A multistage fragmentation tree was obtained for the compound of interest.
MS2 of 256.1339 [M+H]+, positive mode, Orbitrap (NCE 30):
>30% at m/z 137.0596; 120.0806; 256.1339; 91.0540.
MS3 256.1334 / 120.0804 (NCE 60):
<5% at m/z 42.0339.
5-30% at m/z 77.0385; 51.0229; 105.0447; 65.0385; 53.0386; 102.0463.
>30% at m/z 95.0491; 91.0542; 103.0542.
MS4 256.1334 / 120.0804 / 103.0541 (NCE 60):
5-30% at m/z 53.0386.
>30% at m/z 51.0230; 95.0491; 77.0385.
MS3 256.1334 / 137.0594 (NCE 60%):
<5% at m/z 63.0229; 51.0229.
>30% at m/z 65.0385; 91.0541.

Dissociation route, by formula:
C16H18NO2+, minus C8H8O2 gives C8H10N+, minus H3N gives C8H7+
C16H18NO2+, minus C8H9N gives C8H9O2+
formula: C16H17NO2
class: Organoheterocyclic compounds / Benzazepines
smiles: Oc1cc2c(cc1O)C(c1ccccc1)CNCC2
